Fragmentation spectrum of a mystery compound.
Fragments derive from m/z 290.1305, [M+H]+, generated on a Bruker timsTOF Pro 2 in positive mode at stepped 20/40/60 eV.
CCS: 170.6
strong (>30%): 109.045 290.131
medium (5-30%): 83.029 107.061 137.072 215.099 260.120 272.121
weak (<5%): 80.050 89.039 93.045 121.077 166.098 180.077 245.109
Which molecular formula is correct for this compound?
C15H16FN3O2
Proposed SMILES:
O=C(Cn1cc2c(n1)CCOC2)NCc1ccccc1F
